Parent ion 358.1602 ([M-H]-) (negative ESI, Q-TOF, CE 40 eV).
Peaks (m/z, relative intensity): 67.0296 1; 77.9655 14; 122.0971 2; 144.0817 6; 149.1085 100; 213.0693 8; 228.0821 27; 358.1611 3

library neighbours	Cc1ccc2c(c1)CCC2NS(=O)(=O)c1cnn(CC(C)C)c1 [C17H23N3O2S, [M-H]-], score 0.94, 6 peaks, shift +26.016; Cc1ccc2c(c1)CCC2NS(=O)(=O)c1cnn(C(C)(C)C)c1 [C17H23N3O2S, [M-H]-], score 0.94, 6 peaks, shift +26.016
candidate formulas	C19H25N3O2S (+2.0 ppm), C10H25N5O9 (+6.3 ppm), C13H25ClF3N5O (-7.0 ppm), C9H20F3N9O3 (+9.3 ppm), C15H21N9S (+9.5 ppm); 64 CHNOPSFCl formulas within 10 ppm
formula	C19H25N3O2S
fragments	213.0693 C9H13N2O2S-; 149.1085 C9H13N2-; 144.0817 C10H10N-; 77.9655 NO2S-
smiles	Cc1ccc2c(c1)CCC2NS(=O)(=O)c1cnn(C2CCCCC2)c1
